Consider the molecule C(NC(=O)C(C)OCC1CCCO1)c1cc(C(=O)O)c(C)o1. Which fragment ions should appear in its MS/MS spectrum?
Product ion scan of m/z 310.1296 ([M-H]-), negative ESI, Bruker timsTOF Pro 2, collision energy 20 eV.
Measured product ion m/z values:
110.061:59[C6H8NO-] 164.072:12[C9H10NO2-] 166.051:24[C8H8NO3-] 172.098:15[C8H14NO3-] 181.074:100[C9H11NO3-] 266.140:32[C14H20NO4-] 310.129:86[C15H20NO6-]
CCS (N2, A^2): 186.2
